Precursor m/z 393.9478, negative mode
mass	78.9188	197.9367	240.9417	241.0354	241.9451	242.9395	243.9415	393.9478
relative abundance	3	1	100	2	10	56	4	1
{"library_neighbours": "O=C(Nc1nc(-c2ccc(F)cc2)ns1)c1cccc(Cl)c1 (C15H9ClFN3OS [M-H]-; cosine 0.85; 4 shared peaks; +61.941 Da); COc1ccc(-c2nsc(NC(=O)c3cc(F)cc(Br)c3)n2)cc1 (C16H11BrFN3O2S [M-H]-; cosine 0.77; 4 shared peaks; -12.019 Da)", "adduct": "[M-H]-", "neutral_mass": "394.9540", "formula": "C15H8BrF2N3OS", "smiles": "O=C(Nc1nc(-c2ccc(F)cc2)ns1)c1cc(F)cc(Br)c1", "name": "3-bromo-5-fluoro-N-[3-(4-fluorophenyl)-1,2,4-thiadiazol-5-yl]benzamide", "instrument": "Bruker timsTOF Pro 2", "collision_energy": "40 eV", "ccs": "178.3"}
